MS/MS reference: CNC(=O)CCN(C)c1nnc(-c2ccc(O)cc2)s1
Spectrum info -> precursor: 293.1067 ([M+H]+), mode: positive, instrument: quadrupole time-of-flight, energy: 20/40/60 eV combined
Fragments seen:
86.0608;16 [C4H8NO+] 89.0174;4 91.0423;3 119.0371;71 147.0558;3 177.0124;10 [C8H5N2OS+] 208.0544;33 [C9H10N3OS+] 220.0546;26 [C10H10N3OS+] 234.0591;3 262.0653;100 [C12H12N3O2S+] 293.1077;2 [C13H17N4O2S+]
Collision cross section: 168.6
